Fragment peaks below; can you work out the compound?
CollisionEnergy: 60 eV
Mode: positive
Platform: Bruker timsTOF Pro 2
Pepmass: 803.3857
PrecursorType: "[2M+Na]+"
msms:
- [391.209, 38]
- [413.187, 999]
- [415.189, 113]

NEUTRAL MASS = 390.1977
PRECURSOR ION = C42H60N4NaO6S2+
FRAGMENTS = 413.187 C21H30N2NaO3S+
FORMULA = C21H30N2O3S
GROUPS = amide, sulfonamide, benzene ring, piperidine
SMILES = CCCCS(=O)(=O)N1CCC(C(=O)N2CC3CCC2c2ccccc23)CC1
